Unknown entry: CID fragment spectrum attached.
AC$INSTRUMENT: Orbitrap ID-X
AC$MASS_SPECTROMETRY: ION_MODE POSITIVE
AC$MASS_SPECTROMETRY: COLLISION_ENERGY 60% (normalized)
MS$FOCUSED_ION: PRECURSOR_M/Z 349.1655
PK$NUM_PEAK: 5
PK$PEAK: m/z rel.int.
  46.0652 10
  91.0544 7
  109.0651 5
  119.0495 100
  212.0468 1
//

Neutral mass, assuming [M+H]+: 349.1655 - 1.0073 = 348.1582 Da.
Q: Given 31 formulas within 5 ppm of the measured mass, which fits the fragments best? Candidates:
C10H18F2N10O2 0.0 ppm, 99%
C12H24N6O4S +0.7 ppm, 100%
C20H20N4O2 -1.2 ppm, 99%
C12H22ClFN8O -2.0 ppm, 100%
C17H21FN4O3 -4.4 ppm, 100%
Equal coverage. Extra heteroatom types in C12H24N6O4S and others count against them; C20H20N4O2 stands (-1.2 ppm, RDBE 13).
Which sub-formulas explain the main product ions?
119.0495 C8H7O+, loss of C12H14N4O
91.0544 C7H7+, loss of C13H14N4O2
46.0652 C2H8N+, loss of C18H13N3O2
Fragment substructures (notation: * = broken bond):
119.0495 *C(=O)c1ccc(C)cc1
91.0544 *c1ccc(C)cc1
On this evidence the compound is N,N-dimethyl-5-[(4-methylbenzoyl)amino]-1-phenyl-1H-pyrazole-4-carboxamide (C20H20N4O2), SMILES Cc1ccc(C(=O)Nc2c(C(=O)N(C)C)cnn2-c2ccccc2)cc1.
